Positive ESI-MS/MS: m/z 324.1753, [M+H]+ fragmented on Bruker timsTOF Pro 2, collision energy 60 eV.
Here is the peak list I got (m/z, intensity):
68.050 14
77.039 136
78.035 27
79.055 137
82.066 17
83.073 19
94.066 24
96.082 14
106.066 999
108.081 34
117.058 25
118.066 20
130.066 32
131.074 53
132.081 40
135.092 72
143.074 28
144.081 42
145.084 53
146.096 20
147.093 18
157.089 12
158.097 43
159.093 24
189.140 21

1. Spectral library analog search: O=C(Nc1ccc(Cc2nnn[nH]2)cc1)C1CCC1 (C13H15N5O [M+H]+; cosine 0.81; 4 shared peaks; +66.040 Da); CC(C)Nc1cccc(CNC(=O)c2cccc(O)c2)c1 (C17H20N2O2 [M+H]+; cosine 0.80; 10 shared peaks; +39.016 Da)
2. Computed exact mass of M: 323.1667
3. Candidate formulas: C12H25N3O7 (-3.8 ppm), C16H25N3O2S (+3.9 ppm), C13H23F2N3O4 (+7.3 ppm), C21H25NS (-8.5 ppm); 27 CHNOPSFCl formulas within 10 ppm
4. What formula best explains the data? C16H25N3O2S
5. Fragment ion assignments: 135.092 C8H11N2+, 131.074 C9H9N+, 106.066 C7H8N+, 79.055 C6H7+, 77.039 C6H5+
6. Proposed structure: C1(N2CCS(=O)(=O)CC2)CCN(Cc2ncccc2C)CC1
